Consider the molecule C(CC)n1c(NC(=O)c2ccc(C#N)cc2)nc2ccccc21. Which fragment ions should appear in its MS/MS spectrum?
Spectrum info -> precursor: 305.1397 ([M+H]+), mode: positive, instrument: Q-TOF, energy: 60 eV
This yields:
TALL (above 30% of base peak):
102.034 [C7H4N+]
MEDIUM (5-30%):
130.041 [C7H4N3+], 130.029 [C8H4NO+], 75.023 [C6H3+]
SHORT (below 5%):
133.064, 76.018, 74.015 [C6H2+]
Collision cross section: 176.3
